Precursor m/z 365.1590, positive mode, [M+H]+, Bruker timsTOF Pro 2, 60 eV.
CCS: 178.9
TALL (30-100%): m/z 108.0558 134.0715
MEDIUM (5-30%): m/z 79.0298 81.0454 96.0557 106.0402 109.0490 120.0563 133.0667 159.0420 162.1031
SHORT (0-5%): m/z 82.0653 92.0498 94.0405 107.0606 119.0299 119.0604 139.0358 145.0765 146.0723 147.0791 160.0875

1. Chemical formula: C18H19F3N4O
2. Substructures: amide, benzene ring, piperidine, pyrimidine, trifluoromethyl
3. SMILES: O=C(Cc1ccc(C(F)(F)F)cc1)NC1CCN(c2ncccn2)CC1
